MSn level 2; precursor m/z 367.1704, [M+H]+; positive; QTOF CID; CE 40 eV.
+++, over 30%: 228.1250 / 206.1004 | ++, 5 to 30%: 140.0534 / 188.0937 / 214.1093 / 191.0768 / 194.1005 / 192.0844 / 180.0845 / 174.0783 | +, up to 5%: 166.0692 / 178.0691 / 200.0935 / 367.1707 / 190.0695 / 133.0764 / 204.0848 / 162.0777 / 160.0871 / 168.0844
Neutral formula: C19H22N6S. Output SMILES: c1cnn(-c2cncc(N3CCCC(c4nc5c(s4)CCCC5)C3)n2)c1.
